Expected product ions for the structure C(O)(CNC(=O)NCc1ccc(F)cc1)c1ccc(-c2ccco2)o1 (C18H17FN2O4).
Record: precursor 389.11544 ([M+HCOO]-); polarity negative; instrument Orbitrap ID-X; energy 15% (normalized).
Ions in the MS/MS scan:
ProductMz  Relative intensity (%)  Ion
44.99761  100
343.10977  82  C18H16FN2O4-
209.07251  9  C13H9N2O-
167.06184  8
218.04502  7  C11H8NO4-
389.11557  6
175.03925  5  C10H7O3-
84.00854  3  C3H2NO2-
